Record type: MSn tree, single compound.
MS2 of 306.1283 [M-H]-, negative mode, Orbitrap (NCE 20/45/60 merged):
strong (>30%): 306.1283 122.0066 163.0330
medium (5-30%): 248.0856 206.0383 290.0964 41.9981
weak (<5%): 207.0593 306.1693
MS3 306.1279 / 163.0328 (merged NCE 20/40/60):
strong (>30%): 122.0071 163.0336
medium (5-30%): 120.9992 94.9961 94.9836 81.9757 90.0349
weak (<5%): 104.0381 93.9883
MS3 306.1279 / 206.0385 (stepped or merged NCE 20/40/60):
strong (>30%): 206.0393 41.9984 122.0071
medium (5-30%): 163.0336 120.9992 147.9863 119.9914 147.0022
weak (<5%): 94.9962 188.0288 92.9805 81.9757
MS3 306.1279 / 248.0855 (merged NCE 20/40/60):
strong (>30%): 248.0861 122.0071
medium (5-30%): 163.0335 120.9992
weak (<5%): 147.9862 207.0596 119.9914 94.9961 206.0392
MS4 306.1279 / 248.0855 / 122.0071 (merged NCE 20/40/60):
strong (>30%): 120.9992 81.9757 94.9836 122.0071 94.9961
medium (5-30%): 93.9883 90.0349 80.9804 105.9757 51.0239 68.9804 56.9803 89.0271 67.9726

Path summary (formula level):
C15H20N3O2S-, minus C7H13NO2 gives C8H7N2S-
C15H20N3O2S-, minus C6H12O gives C9H8N3OS-
C15H20N3O2S-, minus C3H6O gives C12H14N3OS-
Neutral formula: C15H21N3O2S
Compound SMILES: Cc1nc(-c2c[nH]c(C(=O)NC(C)(C)C(C)(C)O)c2)cs1
